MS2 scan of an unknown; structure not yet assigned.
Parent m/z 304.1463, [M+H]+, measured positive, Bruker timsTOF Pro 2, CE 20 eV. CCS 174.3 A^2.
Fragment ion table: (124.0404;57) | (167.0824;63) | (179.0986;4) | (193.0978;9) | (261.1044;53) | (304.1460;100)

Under [M+H]+, neutral M equals 304.1463 - 1.0073 = 303.1390 Da.
Taking C16H18FN3O2 from the 27 candidates at 10 ppm (+2.4 ppm error, RDBE 9).
Main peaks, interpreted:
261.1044 C14H14FN2O2+, loss of C2H5N
193.0978 C10H13N2O2+, loss of C6H6FN
179.0986 C10H12FN2+, loss of C6H7NO2
167.0824 C8H11N2O2+, loss of C8H8FN
124.0404 C6H6NO2+, loss of C10H13FN2
Give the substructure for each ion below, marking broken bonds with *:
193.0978 *CCN(CC*)C(=O)c1nc(C)oc1C
179.0986 *N1CCN(c2ccc(F)cc2)CC1
124.0404 *C(=O)c1nc(C)oc1C
Record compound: 1-(2,5-dimethyl-1,3-oxazole-4-carbonyl)-4-(4-fluorophenyl)piperazine [C16H18FN3O2] Cc1nc(C(=O)N2CCN(c3ccc(F)cc3)CC2)c(C)o1
